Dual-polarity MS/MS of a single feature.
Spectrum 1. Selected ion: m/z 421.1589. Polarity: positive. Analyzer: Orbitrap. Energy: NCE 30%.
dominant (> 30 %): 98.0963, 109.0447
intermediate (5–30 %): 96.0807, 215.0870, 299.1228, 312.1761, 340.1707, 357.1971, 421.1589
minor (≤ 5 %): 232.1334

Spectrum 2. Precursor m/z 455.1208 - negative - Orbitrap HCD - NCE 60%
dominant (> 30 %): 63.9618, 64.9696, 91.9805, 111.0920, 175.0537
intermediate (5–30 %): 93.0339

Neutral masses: 420.1516 from 421.1589 as [M+H]+; 420.1514 from 455.1208 as [M+Cl]-.
Formula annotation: C21H25FN2O4S
Interpreted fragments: from the [M+H]+ precursor, 299.1228 C14H20FN2O2S+, 232.1334 C14H18NO2+, 109.0447 C7H6F+, 98.0963 C6H12N+, 96.0807 C6H10N+
Proposed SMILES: C1CC(CNS(=O)(=O)Cc2cccc(F)c2)CCN1C(=O)COc1ccccc1
